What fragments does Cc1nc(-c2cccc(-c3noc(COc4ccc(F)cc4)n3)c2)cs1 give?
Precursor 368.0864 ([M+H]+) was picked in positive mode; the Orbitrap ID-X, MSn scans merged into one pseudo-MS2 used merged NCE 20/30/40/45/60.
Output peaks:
mz <- c(89.038, 116.049, 160.022, 174.025, 201.048, 215.051, 257.062, 368.086)
h <- c(15, 48, 35, 13, 100, 16, 91, 55)
